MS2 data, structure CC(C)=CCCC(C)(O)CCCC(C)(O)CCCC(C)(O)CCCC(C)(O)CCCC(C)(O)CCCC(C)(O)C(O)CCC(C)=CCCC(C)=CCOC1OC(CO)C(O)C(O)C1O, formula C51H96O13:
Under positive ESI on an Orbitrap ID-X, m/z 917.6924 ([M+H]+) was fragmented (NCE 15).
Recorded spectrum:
mz,intensity
109.1008,21
127.1115,35
143.1065,18
149.1324,19
153.1269,20
163.1480,16
177.1629,13
217.1951,15
259.2419,14
285.2570,13
629.5659,100
647.5760,20
